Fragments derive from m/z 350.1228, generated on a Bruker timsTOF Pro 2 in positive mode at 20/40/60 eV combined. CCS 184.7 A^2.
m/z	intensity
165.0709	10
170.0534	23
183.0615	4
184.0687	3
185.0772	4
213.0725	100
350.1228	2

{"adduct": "[M+H]+", "candidate_formulas": "C18H18ClF2N3 (-0.6 ppm), C9H22F2N5O3PS (+1.8 ppm), C18H20FNO3S (+2.1 ppm), C18H23NO2S2 (-4.3 ppm); 80 CHNOPSFCl formulas within 10 ppm", "formula": "C18H20FNO3S", "smiles": "CCS(=O)(=O)CCNC(=O)c1ccc(-c2ccc(C)cc2)cc1F"}
